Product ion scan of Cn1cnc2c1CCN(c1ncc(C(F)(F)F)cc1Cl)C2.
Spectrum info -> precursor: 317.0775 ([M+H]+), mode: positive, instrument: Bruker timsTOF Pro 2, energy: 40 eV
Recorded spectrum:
strong (>30%): 209.009 109.076
medium (5-30%): 121.076
weak (<5%): 317.078 179.982 94.065 94.053
